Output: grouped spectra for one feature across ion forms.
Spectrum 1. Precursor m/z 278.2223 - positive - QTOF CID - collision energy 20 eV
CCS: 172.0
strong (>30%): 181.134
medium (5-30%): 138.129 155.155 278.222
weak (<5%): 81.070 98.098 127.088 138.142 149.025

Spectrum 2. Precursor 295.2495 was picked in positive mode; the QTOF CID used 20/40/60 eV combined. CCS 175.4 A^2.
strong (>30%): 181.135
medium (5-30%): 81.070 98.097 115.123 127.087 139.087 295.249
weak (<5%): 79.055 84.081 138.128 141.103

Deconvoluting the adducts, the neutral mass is 294.2416 from 278.2223 as [M+H-NH3]+, 294.2422 from 295.2495 as [M+H]+.
1. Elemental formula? C16H30N4O
2. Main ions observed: from the [M+H-NH3]+ precursor, 181.134 C10H17N2O+; 155.155 C9H19N2+; 138.129 C9H16N+
3. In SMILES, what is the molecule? NC1CCCCC1NC(=O)NC1CCN(CC2CC2)CC1
4. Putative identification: rac-3-[(1R,2R)-2-aminocyclohexyl]-1-[1-(cyclopropylmethyl)piperidin-4-yl]urea
